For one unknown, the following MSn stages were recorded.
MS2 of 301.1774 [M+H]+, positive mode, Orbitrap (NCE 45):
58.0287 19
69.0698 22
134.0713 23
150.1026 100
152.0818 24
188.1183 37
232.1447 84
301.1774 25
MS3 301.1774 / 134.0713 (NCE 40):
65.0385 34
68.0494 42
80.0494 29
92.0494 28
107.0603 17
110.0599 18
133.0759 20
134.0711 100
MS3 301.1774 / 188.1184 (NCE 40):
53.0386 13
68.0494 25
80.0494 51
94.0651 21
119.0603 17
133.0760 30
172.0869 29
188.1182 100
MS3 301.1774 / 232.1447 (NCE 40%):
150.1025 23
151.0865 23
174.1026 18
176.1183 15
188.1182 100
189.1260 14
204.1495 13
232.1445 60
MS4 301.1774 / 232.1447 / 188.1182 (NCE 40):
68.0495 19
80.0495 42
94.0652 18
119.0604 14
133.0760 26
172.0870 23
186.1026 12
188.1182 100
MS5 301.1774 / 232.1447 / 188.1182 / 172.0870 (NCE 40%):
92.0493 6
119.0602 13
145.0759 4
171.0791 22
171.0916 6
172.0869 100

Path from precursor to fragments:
C15H21N6O+, minus C8H13N3O gives C7H8N3+
C15H21N6O+, minus C4H7N3O gives C11H14N3+
C15H21N6O+, minus C2H3N3 gives C13H18N3O+, minus C2H4O gives C11H14N3+, minus CH4 gives C10H10N3+
FORMULA	C15H20N6O
SMILES	Cc1cc(NCC2CCC(c3ncn[nH]3)O2)nc(C2CC2)n1
